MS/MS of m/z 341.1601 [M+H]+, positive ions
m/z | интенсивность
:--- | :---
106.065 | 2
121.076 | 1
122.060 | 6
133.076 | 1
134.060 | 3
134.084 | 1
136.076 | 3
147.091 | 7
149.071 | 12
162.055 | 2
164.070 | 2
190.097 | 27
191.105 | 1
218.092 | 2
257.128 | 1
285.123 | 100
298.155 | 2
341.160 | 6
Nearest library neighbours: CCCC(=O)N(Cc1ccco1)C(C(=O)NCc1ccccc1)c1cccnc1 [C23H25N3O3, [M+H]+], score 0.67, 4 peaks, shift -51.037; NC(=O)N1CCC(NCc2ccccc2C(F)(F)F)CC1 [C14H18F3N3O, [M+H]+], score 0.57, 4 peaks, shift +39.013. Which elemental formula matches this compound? C18H20N4O3. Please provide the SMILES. COc1ccc(NC(=O)Cn2c(C)cc(-c3nnc(C)o3)c2C)cc1. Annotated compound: 2-[2,5-dimethyl-3-(5-methyl-1,3,4-oxadiazol-2-yl)-1H-pyrrol-1-yl]-N-(4-methoxyphenyl)acetamide. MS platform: Orbitrap ID-X. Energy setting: NCE 45.
